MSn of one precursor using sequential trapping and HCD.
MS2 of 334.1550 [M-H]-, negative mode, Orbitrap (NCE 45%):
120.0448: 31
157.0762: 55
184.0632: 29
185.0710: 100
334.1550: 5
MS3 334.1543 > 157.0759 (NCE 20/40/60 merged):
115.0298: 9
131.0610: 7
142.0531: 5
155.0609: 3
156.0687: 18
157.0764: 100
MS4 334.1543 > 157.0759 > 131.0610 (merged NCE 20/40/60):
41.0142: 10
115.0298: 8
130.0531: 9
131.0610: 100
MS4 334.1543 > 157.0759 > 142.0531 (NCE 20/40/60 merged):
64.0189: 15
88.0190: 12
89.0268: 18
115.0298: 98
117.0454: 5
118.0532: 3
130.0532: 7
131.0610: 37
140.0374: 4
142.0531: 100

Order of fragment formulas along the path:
C20H20N3O2- -(C10H11NO2)-> C10H9N2- -(C2H2)-> C8H7N2-
C20H20N3O2- -(C10H11NO2)-> C10H9N2- -(CH3)-> C9H6N2-
Q: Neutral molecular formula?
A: C20H21N3O2
Q: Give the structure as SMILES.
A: CCOc1ccc(N2CC(c3nc4ccc(C)cc4[nH]3)CC2=O)cc1
